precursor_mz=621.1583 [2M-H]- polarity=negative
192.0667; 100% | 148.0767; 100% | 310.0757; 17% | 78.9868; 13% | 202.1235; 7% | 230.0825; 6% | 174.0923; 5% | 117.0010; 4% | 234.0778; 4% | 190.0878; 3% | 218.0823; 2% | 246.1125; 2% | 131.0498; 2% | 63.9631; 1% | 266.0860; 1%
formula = C14H17NO5S
precursor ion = C28H33N2O10S2-
fragments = 310.0757 C14H16NO5S-, 202.1235 C13H16NO-, 192.0667 C10H10NO3-, 148.0767 C9H10NO-, 78.9868 CH3O2S-
groups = carboxylic acid, amide, sulfone, benzene ring
smiles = C1CC(NC(=O)CCc2ccc(C(=O)O)cc2)CS1(=O)=O
instrument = Bruker timsTOF Pro 2
collision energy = 60 eV
ccs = 235.7
